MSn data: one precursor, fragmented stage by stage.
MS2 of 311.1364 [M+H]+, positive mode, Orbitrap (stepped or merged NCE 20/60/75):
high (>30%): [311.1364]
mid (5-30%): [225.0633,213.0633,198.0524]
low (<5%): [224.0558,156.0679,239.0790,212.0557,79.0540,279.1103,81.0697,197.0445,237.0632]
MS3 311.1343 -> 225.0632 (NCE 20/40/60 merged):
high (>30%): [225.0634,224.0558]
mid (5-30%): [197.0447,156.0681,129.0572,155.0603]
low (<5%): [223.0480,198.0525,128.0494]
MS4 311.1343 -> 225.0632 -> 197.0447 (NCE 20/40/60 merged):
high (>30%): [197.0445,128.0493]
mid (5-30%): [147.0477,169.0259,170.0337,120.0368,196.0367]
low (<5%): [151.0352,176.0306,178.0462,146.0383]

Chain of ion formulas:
C16H18F3N2O+ -(C5H10O)-> C11H8F3N2+ -(CH2N)-> C10H6F3N+
Q: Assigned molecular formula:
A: C16H17F3N2O
Q: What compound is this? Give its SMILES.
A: OCC1CCCN(c2ccnc3cc(C(F)(F)F)ccc23)C1
